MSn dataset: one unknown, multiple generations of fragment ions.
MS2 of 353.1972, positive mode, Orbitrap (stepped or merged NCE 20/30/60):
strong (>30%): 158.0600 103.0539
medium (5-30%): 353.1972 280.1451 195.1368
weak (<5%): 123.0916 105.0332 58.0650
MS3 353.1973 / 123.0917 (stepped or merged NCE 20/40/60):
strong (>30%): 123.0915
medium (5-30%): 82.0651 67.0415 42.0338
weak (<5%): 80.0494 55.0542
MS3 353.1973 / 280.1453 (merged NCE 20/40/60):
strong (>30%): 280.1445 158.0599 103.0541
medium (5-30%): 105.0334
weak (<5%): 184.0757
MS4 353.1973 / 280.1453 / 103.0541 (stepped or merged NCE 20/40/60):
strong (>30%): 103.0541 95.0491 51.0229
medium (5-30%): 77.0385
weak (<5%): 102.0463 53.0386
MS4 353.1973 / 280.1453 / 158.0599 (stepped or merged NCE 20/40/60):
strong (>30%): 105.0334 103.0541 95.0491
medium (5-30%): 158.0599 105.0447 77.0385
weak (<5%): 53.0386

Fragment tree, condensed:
C20H25N4O2+, minus C13H14N2O2 gives C7H11N2+
C20H25N4O2+, minus C3H7NO gives C17H18N3O+, minus C7H10N2 gives C10H8NO+
{"adduct": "[M+H]+", "formula": "C20H24N4O2", "smiles": "c1nc(Cn2nc(C)c(C3COCCN3C)c2C)oc1-c1ccccc1"}
